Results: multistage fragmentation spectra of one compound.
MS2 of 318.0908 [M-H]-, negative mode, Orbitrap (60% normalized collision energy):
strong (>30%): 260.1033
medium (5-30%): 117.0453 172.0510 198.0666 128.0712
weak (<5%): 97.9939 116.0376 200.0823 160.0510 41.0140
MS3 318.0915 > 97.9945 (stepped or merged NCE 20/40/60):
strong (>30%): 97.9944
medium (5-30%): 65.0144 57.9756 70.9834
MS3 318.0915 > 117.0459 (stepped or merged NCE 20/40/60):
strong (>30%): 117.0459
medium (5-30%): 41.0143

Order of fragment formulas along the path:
C15H16N3O3S- -(C12H14NO3)-> C3H2N2S-
C15H16N3O3S- -(C8H11NO3S)-> C7H5N2-
Q: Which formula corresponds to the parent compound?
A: C15H17N3O3S
Q: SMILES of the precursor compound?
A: O=C(NCC1COCCO1)c1cccc(Nc2nccs2)c1
